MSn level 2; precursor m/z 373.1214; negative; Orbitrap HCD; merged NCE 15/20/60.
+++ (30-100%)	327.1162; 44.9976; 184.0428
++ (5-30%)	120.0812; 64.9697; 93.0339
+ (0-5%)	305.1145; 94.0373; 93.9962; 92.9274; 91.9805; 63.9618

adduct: [M+HCOO]-
neutral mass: 328.1245
formula: C18H20N2O2S
fragments: 327.1162 C18H19N2O2S-, 184.0428 C8H10NO2S-, 64.9697 HO2S-
rdbe: 10
name: N-[2-(1H-indol-3-yl)ethyl]-N,4-dimethylbenzenesulfonamide
smiles: Cc1ccc(S(=O)(=O)N(C)CCc2c[nH]c3ccccc23)cc1
